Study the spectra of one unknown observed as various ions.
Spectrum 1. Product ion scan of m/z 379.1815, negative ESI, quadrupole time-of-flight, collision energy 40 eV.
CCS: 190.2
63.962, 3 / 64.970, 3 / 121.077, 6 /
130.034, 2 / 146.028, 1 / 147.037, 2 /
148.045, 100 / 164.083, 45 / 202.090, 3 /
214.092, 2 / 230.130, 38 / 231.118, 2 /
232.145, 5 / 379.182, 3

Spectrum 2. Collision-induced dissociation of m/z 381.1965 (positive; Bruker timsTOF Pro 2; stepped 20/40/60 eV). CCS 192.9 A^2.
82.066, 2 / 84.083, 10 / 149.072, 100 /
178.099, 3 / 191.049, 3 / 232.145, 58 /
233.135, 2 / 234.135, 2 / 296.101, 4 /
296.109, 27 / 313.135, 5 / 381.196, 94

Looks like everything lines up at 380.1888 from 379.1815 as [M-H]-, 380.1892 from 381.1965 as [M+H]+ neutral.
Predicted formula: C18H28N4O3S. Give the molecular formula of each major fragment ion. from the [M-H]- precursor, 232.145 C13H18N3O-; 230.130 C13H16N3O-; 164.083 C8H10N3O-; 148.045 C5H10NO2S-; 121.077 C7H9N2-. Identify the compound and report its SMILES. O=C(c1[nH]nc2c1CCCC2)N1CCCC(S(=O)(=O)NC2CCCC2)C1. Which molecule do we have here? N-cyclopentyl-1-(4,5,6,7-tetrahydro-2H-indazole-3-carbonyl)piperidine-3-sulfonamide.
